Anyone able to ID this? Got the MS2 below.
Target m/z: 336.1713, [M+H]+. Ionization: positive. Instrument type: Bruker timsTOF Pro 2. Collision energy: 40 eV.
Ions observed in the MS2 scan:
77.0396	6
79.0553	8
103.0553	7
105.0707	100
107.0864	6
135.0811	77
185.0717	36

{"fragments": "185.0717 C11H9N2O+, 135.0811 C9H11O+, 107.0864 C8H11+, 105.0707 C8H9+, 103.0553 C8H7+, 79.0553 C6H7+, 77.0396 C6H5+", "formula": "C20H21N3O2", "rdbe": "12", "groups": "amide; methoxy; benzene ring; pyrazole", "smiles": "COc1cc(C)ccc1CNC(=O)c1cc(C)n(-c2ccccc2)n1"}
